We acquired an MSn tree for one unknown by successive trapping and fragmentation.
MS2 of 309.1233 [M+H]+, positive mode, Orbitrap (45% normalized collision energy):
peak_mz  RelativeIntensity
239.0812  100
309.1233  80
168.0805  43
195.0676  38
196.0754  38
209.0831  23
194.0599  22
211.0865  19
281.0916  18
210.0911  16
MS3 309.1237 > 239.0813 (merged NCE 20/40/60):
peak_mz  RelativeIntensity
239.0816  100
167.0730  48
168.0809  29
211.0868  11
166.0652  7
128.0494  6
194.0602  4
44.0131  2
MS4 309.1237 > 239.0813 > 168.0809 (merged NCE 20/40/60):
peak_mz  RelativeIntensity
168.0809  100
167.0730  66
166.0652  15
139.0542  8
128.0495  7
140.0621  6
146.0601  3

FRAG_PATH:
C18H17N2O3+ -(C4H6O)-> C14H11N2O2+ -(C2HNO2)-> C12H10N+
Formula	C18H16N2O3
Smiles	O=C(NC1CCOC1)c1cc(-c2ccco2)nc2ccccc12
